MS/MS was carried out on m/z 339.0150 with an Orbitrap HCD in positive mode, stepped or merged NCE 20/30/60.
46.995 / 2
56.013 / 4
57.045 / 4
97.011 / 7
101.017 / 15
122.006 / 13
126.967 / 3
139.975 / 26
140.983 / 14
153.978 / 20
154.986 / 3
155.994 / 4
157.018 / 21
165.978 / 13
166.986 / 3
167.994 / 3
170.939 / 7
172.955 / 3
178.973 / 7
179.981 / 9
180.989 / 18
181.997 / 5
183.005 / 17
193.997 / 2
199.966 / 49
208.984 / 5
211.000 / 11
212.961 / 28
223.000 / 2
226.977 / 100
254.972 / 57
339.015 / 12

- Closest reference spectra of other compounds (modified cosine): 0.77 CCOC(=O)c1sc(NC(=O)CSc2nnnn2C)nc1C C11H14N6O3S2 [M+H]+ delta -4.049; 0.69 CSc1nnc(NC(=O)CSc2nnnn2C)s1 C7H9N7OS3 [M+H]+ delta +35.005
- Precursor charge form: [M+H]+
- Molecular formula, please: C11H10N6OS3
- Top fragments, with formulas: 254.972 C9H7N2OS3+, 226.977 C8H7N2S3+, 157.018 C4H5N4OS+
- Anyone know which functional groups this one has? amide, thioether, thiophene, thiazole
- Connectivity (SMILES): Cn1nnnc1SCC(=O)Nc1nc(-c2cccs2)cs1
